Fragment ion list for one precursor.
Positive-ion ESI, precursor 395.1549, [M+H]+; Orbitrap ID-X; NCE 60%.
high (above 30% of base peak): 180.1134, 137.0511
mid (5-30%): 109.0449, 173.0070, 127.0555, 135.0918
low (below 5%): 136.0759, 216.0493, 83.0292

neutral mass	394.1475
precursor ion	C18H24FN4O3S+
fragments	180.1134 C9H14N3O+; 173.0070 C7H6FO2S+; 109.0449 C7H6F+
diagnostic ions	109.0449 = fluorobenzyl
formula	C18H23FN4O3S
rdbe	9
groups	aniline nitrogen; sulfonamide; benzene ring; piperidine; pyrimidine; aryl fluoride
smiles	Cc1cc(S(=O)(=O)NCCOc2cc(N3CCCCC3)ncn2)ccc1F
